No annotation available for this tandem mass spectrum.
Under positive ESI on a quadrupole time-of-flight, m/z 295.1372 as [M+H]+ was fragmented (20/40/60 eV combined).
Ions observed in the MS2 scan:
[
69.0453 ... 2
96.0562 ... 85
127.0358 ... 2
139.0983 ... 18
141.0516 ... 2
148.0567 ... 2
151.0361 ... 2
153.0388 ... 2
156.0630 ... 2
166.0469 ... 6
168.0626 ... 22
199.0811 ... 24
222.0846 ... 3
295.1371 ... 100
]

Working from [M+H]+: M = 295.1372 - 1.0073 = 294.1299 Da.
Mass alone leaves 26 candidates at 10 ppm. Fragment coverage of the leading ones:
C9H14N10O2 -0.7 ppm, 97%
C9H22N6OS2 +0.9 ppm, 98%
C14H16F2N4O +2.4 ppm, 100%
Best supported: C14H16F2N4O, mass error +2.4 ppm, RDBE 8.
Annotated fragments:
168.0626 C9H8F2N+, loss of C5H9N3O
166.0469 C9H6F2N+, loss of C5H11N3O
139.0983 C6H11N4+, loss of C8H6F2O
96.0562 C4H6N3+, loss of C10H11F2NO
Fragment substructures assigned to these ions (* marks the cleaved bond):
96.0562 *Cc1cnn(C)n1
The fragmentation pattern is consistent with Cn1ncc(CN2CCOC(c3ccc(F)cc3F)C2)n1, formula C14H16F2N4O.
